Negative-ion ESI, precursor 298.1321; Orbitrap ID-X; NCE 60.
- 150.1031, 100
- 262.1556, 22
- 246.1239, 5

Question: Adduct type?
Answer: [M+Cl]-
Question: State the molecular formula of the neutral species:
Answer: C14H21N3O2
Question: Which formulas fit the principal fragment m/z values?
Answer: 262.1556 C14H20N3O2-, 246.1239 C13H16N3O2-, 150.1031 C8H12N3-
Question: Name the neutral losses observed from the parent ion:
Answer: ClH (hydrogen chloride) to 262.1556
Question: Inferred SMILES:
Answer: CC(C)(C)c1ncc(NC(=O)C2CCOCC2)cn1
